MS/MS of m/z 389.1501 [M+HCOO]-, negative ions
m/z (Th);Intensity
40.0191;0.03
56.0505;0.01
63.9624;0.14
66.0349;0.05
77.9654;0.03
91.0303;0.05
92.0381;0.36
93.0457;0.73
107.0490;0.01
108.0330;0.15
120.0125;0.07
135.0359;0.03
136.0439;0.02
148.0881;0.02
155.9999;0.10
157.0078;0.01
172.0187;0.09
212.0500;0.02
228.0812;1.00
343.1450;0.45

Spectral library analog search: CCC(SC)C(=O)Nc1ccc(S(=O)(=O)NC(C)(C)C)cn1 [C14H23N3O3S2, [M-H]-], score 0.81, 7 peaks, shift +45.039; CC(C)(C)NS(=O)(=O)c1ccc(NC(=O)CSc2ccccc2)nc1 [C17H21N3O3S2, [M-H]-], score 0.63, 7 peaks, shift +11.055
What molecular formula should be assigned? C14H24N4O4S
Precursor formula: C15H25N4O6S-
Compound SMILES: S(=O)(=O)(NC(C)(C)C)c1ccc(NC(=O)NC(CC)CO)nc1
Which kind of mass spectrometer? Orbitrap ID-X, MSn scans merged into one pseudo-MS2
Energy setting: NCE 15/20/40/60 merged
